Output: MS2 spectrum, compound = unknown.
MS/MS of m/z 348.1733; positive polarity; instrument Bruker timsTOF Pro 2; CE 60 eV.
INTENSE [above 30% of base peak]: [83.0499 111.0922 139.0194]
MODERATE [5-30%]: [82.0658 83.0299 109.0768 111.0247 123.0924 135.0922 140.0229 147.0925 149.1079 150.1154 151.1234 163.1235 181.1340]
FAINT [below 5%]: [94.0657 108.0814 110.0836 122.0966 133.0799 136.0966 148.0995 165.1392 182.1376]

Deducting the [M+H]+ adduct from the precursor gives 348.1733 - 1.0073 = 347.1660 Da.
Of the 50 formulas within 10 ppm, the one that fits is C18H22FN3O3 (+4.3 ppm, RDBE 9).
Interpreting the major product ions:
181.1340 C10H17N2O+, loss of C8H6FNO2
151.1234 C9H15N2+, loss of C9H8FNO3
150.1154 C9H14N2+, loss of C9H9FNO3
139.0194 C7H4FO2+, loss of C11H19N3O
135.0922 C8H11N2+, loss of C10H12FNO3
111.0922 C6H11N2+, loss of C12H12FNO3
111.0247 C6H4FO+, loss of C12H19N3O2
83.0499 C5H7O+, loss of C13H16FN3O2
83.0299 C5H4F+, loss of C13H19N3O3
Candidate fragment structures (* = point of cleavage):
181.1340 *C1CCOC1c1c(C)nn(C)c1C
139.0194 *C(=O)c1ccc(F)cc1O
111.0922 *c1c(C)nn(C)c1C
111.0247 *c1ccc(F)cc1O
In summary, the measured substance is Cc1nn(C)c(C)c1C1OCCC1CNC(=O)c1ccc(F)cc1O, of composition C18H22FN3O3.
